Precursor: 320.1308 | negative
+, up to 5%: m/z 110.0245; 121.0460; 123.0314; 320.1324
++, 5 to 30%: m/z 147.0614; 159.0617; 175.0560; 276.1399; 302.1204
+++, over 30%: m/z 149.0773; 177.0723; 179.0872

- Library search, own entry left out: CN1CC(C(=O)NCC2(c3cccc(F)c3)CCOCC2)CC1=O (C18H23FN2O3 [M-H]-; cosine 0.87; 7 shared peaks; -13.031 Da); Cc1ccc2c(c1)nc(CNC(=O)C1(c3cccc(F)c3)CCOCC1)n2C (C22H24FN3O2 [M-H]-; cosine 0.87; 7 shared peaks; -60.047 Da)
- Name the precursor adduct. [M-H]-
- What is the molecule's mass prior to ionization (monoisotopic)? 321.1376
- Formula: C17H20FNO4
- Precursor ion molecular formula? C17H19FNO4-
- Which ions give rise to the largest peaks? 302.1204 C17H17FNO3-; 179.0872 C11H12FO-; 177.0723 C11H10FO-; 149.0773 C10H10F-; 147.0614 C10H8F-
- Rings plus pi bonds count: 8
- SMILES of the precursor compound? O=C(O)C1CC1C(=O)NCC1(c2ccc(F)cc2)CCOCC1
- Which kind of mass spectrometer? Bruker timsTOF Pro 2
- Energy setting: 40 eV
- Collision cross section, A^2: 172.8
